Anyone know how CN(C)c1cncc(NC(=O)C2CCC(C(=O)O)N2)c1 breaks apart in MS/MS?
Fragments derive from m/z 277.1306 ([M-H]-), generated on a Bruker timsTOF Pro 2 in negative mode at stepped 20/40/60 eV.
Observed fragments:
277.130  100 C13H17N4O3-
233.140  14 C12H17N4O-
231.124  4 C12H15N4O-
231.088  13 C11H11N4O2-
190.098  34 C10H12N3O-
174.067  13 C9H8N3O-
136.088  44 C7H10N3-
121.064  12
120.056  5 C6H6N3-
112.040  3 C5H6NO2-
112.004  3 C4H2NO3-
96.045  5 C5H6NO-
Ion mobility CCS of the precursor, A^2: 178.5
